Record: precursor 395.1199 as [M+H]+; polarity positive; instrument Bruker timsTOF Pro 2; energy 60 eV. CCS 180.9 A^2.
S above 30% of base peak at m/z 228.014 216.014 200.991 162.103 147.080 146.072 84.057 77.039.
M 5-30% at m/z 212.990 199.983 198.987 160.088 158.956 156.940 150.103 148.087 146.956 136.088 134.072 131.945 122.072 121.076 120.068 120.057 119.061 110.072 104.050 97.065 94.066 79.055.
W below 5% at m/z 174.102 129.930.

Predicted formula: C16H23BrN6O
Proposed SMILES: CC(C)c1ncc(Br)c(NCC2CC(c3nncn3C)CC2O)n1
